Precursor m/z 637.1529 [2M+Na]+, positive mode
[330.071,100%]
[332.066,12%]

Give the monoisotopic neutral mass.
307.0813
What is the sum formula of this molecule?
C14H17N3OS2
Main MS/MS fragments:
330.071 C14H17N3NaOS2+
Which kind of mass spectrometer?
Bruker timsTOF Pro 2
Which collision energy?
20/40/60 eV combined
CCS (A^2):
230.1
